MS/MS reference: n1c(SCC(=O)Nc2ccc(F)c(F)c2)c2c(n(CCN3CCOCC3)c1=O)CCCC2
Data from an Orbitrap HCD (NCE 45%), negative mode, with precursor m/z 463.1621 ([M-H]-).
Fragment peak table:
41.9980 / 3 = CNO- | 46.9955 / 2 = CH3S- | 128.0309 / 79 | 179.0276 / 9 | 180.0354 / 4 | 181.0433 / 5 | 192.0352 / 6 | 195.0589 / 5 | 202.0135 / 9 | 221.0744 / 6
260.1394 / 5 = C14H18N3O2- | 263.1090 / 4 | 276.0941 / 7 | 292.1119 / 10 = C14H18N3O2S- | 294.1271 / 100 = C14H20N3O2S- | 302.1098 / 4 | 306.1271 / 46 = C15H20N3O2S- | 308.1426 / 39 | 334.1220 / 33 = C16H20N3O3S- | 389.1786 / 56
